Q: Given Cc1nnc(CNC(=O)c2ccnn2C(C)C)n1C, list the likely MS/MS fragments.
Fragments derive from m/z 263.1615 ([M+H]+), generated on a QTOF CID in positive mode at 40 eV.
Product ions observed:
mz <- c(221.1146, 153.0777, 137.0718, 127.0986, 110.0720, 98.0719, 95.0246)
intensity <- c(3, 3, 8, 16, 41, 18, 100)
ann <- c("C9H13N6O+", "C6H9N4O+", "C7H9N2O+", "C5H11N4+", "C5H8N3+", "C4H8N3+", "C4H3N2O+")
